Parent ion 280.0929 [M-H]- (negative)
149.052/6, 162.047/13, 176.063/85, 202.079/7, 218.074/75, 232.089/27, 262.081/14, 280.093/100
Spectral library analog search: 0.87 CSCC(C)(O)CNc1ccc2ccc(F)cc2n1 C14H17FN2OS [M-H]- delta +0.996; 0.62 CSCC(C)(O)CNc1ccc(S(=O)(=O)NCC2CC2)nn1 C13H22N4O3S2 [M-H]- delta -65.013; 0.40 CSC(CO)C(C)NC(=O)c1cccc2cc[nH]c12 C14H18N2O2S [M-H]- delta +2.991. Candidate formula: C13H16FN3OS. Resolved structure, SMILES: CSCC(C)(O)CNc1ncnc2ccc(F)cc12. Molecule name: 1-[(6-fluoroquinazolin-4-yl)amino]-2-methyl-3-(methylsulfanyl)propan-2-ol. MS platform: Bruker timsTOF Pro 2. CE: 20 eV. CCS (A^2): 161.4.
